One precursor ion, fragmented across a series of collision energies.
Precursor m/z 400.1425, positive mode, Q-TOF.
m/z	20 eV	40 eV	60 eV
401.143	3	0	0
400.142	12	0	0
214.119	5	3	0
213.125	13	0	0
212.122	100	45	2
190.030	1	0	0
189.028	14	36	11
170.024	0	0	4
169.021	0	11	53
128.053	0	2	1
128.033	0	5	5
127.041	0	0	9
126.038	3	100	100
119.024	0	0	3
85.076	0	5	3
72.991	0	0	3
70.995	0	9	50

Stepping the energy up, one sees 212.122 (C10H18N3S+) lose its lead to 126.038 (C6H8NS+).
Question: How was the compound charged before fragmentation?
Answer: [M+H]+
Question: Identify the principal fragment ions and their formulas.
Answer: 212.122 C10H18N3S+, 189.028 C7H4F3N2O+, 169.021 C7H3F2N2O+, 126.038 C6H8NS+
Question: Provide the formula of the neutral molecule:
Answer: C17H20F3N5OS
Question: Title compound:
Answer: 4-[(2-ethyl-1,3-thiazol-4-yl)methyl]-N-[6-(trifluoromethyl)pyridin-3-yl]piperazine-1-carboxamide
Question: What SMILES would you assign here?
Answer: O=C(Nc1ccc(C(F)(F)F)nc1)N1CCN(Cc2csc(CC)n2)CC1
